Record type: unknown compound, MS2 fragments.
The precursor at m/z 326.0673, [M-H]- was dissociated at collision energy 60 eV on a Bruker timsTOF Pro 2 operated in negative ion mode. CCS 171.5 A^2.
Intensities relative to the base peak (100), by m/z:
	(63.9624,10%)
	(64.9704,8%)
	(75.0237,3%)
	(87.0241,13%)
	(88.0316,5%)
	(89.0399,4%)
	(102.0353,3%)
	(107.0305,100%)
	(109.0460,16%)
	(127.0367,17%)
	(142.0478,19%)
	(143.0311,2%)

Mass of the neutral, [M-H]- basis: 326.0673 + 1.0073 = 327.0746 Da
Taking C15H15F2NO3S from the 73 candidates at 10 ppm (+1.5 ppm error, RDBE 8).
Interpreting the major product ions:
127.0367 C7H5F2-, loss of C8H9NO3S
109.0460 C7H6F-, loss of C8H8FNO3S
107.0305 C7H4F-, loss of C8H10FNO3S
87.0241 C7H3-, loss of C8H11F2NO3S
63.9624 O2S-, loss of C15H14F2NO
The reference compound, Cc1cc(F)c(S(=O)(=O)NCc2cccc(CO)c2)cc1F, has the formula C15H15F2NO3S.
